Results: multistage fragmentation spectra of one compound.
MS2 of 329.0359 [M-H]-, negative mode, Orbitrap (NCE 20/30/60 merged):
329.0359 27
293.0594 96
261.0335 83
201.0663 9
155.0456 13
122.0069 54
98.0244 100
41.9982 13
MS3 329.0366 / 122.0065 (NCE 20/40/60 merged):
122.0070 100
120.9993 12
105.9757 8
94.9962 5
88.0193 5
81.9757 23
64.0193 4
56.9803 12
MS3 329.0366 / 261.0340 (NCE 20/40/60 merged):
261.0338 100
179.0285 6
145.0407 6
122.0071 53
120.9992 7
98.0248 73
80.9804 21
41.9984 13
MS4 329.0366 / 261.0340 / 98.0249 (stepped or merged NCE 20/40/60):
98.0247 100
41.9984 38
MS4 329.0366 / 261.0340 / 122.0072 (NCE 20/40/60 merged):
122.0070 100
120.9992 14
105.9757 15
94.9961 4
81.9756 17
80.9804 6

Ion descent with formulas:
C13H14ClN2O4S-, minus C7H10ClNO4 gives C6H4NS-
C13H14ClN2O4S-, minus CH5ClO gives C12H9N2O3S-, minus C8H5NOS gives C4H4NO2-
C13H14ClN2O4S-, minus CH5ClO gives C12H9N2O3S-, minus C6H5NO3 gives C6H4NS-
1. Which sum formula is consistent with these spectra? C13H15ClN2O4S
2. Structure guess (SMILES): O=C1CCC(=O)N1CC(=O)NCC(OC)c1ccc(Cl)s1
